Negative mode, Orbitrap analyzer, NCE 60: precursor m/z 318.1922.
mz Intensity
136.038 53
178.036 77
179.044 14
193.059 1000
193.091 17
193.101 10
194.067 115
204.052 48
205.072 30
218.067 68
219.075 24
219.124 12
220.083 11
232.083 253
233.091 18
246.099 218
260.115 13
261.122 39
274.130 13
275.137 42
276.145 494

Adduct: [M-H]-
Neutral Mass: 319.2008
Precursor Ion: C16H24N5O2-
Fragments: 276.145 C13H18N5O2-, 246.099 C11H12N5O2-, 232.083 C10H10N5O2-, 194.067 C7H8N5O2-, 193.059 C7H7N5O2-
Formula: C16H25N5O2
Rdbe: 7
Smiles: CC(C)n1c(NC2CCCCC2)nc2c1c(=O)n(C)c(=O)n2C
